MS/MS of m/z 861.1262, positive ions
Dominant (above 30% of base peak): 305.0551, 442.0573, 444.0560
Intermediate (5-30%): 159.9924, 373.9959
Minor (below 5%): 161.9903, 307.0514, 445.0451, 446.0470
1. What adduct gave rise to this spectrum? [2M+Na]+
2. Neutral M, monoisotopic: 419.0682
3. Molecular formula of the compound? C17H17ClF3N3O2S
4. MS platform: Bruker timsTOF Pro 2
5. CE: 60 eV
6. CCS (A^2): 274.0
